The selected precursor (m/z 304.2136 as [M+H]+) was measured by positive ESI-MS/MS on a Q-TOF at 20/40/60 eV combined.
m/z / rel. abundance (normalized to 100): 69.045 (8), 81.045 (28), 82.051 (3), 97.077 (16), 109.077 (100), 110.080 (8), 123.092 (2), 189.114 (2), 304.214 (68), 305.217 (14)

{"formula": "C16H25N5O", "smiles": "CCn1cncc1CNC1CCOC1c1ccnn1C(C)C"}
